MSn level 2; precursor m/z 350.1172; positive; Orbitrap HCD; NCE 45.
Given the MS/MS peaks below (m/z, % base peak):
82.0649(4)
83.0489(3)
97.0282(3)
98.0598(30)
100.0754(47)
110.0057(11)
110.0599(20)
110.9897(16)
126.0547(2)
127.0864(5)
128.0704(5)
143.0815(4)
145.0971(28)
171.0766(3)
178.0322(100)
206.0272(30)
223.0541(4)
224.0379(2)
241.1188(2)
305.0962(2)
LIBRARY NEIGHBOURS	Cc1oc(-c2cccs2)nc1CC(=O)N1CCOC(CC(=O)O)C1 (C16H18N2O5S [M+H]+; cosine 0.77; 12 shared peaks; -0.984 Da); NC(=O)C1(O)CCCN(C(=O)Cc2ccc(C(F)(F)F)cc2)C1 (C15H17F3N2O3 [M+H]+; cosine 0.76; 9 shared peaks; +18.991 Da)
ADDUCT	[M+H]+
CANDIDATE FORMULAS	C16H19N3O4S (+0.8 ppm), C12H22ClF2NO6 (-1.3 ppm), C11H22F3N3O2S2 (-1.8 ppm), C10H25Cl2N5O2S (-1.9 ppm), C14H21FNO6P (+2.5 ppm); 46 CHNOPSFCl formulas within 5 ppm
FORMULA	C16H19N3O4S
FRAGMENTS	206.0272 C10H8NO2S+, 178.0322 C9H8NOS+, 145.0971 C6H13N2O2+, 128.0704 C6H10NO2+, 127.0864 C6H11N2O+, 110.0599 C6H8NO+, 100.0754 C5H10NO+, 98.0598 C5H8NO+
GROUPS	amide, alcohol, piperidine, thiophene
SMILES	Cc1oc(-c2cccs2)nc1CC(=O)N1CCC(O)(C(N)=O)CC1
